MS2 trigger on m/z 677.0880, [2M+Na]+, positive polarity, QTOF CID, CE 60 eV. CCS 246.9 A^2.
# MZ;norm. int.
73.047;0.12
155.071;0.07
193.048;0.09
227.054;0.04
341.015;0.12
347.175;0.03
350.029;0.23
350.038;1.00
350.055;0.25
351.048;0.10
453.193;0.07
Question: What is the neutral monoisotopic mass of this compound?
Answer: 327.0500
Question: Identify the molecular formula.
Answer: C16H13N3OS2
